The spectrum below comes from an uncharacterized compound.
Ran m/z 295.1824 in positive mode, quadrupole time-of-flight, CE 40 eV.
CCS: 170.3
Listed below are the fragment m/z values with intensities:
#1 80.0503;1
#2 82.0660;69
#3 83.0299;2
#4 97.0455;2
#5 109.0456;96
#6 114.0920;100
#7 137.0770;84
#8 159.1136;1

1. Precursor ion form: [M+H]+
2. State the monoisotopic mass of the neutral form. 294.1744
3. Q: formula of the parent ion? C16H24FN2O2+
4. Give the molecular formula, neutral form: C16H23FN2O2
5. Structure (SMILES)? COC1CC(C(=O)NC(C)(C)c2ccc(F)cc2)N(C)C1
